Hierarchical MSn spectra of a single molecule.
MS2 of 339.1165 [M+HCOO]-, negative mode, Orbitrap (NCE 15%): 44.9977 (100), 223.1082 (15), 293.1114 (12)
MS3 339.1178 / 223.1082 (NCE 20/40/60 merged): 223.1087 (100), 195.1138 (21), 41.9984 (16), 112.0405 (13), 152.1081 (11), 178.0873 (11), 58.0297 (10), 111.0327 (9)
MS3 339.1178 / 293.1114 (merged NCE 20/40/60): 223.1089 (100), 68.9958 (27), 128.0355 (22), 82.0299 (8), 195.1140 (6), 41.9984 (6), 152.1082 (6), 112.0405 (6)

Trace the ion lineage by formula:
C13H18F3N2O5-, minus C2H3F3O2 gives C11H15N2O3-
C13H18F3N2O5-, minus CH2O2 gives C12H16F3N2O3-
{"formula": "C12H17F3N2O3", "smiles": "CC1(C)CN(C(=O)C2CCC(=O)N2)CC(C(F)(F)F)O1"}
